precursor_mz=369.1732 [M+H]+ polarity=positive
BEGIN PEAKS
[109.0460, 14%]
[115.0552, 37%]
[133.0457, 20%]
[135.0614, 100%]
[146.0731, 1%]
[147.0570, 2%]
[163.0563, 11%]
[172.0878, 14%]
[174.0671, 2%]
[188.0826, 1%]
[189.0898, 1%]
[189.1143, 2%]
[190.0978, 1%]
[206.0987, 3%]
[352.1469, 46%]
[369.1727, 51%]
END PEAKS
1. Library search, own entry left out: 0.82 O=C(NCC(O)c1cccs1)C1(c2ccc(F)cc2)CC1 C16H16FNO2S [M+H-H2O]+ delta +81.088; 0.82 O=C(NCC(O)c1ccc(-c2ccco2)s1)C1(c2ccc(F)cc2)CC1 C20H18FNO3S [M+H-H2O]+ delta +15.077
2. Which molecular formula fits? C20H21FN4O2
3. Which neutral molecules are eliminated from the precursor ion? H3N (ammonia) to 352.1469
4. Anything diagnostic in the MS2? 109.0460 = fluorobenzyl
5. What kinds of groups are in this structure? amide, benzene ring, pyridine, piperazine, aryl fluoride
6. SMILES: NC(=O)c1cccnc1N1CCN(C(=O)C2(c3cccc(F)c3)CC2)CC1
7. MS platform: Bruker timsTOF Pro 2
8. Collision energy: 20/40/60 eV combined
9. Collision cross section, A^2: 186.2
